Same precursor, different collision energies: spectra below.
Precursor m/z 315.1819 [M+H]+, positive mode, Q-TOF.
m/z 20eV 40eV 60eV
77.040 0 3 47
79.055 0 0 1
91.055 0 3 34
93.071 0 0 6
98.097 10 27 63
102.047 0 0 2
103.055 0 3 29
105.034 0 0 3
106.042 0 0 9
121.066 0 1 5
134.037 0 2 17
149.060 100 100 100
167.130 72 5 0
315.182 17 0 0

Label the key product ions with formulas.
167.130 C8H15N4+, 149.060 C9H9O2+, 103.055 C8H7+, 98.097 C6H12N+, 91.055 C7H7+, 77.040 C6H5+
Molecular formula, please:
C17H22N4O2
What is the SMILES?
CCc1ccc(C(=O)N2CCC(Cn3cncn3)CC2)c(O)c1
